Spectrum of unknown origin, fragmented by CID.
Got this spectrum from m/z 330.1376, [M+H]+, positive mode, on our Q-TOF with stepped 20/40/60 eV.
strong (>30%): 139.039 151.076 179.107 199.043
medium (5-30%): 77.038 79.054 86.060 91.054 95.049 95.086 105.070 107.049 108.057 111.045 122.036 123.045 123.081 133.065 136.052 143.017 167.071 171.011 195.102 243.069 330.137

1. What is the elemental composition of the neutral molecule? C15H23NO5S
2. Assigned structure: C1COCCN1S(=O)(=O)c1cc(OCC)c(C)cc1OCC
